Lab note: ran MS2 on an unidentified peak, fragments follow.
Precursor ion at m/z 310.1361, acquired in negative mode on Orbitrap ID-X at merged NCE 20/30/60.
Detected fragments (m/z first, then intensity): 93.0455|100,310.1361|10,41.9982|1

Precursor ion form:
[M-H]-
Computed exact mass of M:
311.1434
Deduce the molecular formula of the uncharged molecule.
C18H18FN3O
Which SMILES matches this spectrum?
O=C(Nc1ccncc1)N1CCC(=Cc2ccccc2F)CC1
